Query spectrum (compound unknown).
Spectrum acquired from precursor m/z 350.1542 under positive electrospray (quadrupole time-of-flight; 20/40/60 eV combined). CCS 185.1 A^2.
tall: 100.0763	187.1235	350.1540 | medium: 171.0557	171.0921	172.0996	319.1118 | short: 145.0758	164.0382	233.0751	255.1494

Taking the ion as [M+H]+, the neutral mass is 350.1542 - 1.0073 = 349.1469 Da.
formula_candidates=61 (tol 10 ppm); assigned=C17H23N3O3S; error=+2.6 ppm; rdbe=8
Interpreting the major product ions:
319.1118 C16H19N2O3S+, loss of methylamine (CH5N)
187.1235 C12H15N2+, loss of C5H9NO3S
172.0996 C11H12N2+, loss of C6H12NO3S
171.0921 C11H11N2+, loss of C6H13NO3S
100.0763 C5H10NO+, loss of C12H14N2O2S
The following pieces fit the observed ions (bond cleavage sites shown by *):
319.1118 *C(=O)CCCS(=O)(=O)c1nccn1-c1ccc(C(C)C)cc1
187.1235 *c1nccn1-c1ccc(C(C)C)cc1
100.0763 *CCCC(=O)NC
Spectrum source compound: CNC(=O)CCCS(=O)(=O)c1nccn1-c1ccc(C(C)C)cc1, C17H23N3O3S.
